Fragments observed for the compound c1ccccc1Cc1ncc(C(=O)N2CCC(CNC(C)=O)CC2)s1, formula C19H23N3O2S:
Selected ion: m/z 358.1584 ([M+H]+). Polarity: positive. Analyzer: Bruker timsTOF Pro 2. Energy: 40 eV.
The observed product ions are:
{91.0552, 22} <C7H7+>
{98.0973, 6} <C6H12N+>
{174.0383, 100} <C10H8NS+>
{202.0326, 75} <C11H8NOS+>
